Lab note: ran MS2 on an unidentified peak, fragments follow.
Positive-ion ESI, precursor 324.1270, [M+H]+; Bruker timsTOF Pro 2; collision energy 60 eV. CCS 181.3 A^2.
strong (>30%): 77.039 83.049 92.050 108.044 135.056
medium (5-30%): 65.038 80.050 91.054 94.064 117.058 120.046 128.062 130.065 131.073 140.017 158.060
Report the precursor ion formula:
C16H22NO4S+
What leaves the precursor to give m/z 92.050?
C10H16O4S
Class-specific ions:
77.039 = phenyl
Q: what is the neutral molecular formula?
C16H21NO4S
Which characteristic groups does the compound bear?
amide, sulfone, benzene ring
Top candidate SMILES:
CC1CC1C(=O)Nc1ccc(S(=O)(=O)CC2CCCO2)cc1
